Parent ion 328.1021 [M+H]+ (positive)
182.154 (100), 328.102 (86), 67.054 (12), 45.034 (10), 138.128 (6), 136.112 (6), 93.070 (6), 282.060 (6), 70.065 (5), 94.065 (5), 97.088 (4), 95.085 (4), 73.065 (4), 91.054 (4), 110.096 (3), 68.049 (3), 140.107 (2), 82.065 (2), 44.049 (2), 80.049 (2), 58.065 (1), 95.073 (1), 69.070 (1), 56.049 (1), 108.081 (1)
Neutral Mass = 327.0946
Formula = C14H22BrN3O
Smiles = n1(C2CC3CCC(C2)N3CCOCC)cc(Br)cn1
Instrument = Orbitrap ID-X
Collision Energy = merged NCE 20/45/60
